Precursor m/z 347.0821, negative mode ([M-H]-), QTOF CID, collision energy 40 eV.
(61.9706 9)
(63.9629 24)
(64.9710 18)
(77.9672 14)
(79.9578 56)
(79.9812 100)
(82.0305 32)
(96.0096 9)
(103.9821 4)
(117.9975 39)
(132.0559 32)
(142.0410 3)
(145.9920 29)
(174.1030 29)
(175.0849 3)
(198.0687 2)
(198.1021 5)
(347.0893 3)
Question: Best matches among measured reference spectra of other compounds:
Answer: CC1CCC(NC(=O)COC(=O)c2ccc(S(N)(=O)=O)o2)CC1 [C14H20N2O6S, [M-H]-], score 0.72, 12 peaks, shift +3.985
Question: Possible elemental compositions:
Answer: C15H16N4O4S (+0.4 ppm), C13H18FN2O6P (+2.1 ppm), C13H21ClF3O3P (+7.1 ppm), C11H18F2O10 (+7.4 ppm); 107 CHNOPSFCl formulas within 10 ppm
Question: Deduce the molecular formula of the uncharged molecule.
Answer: C15H16N4O4S
Question: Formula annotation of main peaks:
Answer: 117.9975 C3H4NO2S-, 79.9812 H2NO2S-, 79.9578 O3S-
Question: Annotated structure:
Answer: CCCn1c(NC(=O)c2ccc(S(N)(=O)=O)o2)nc2ccccc21
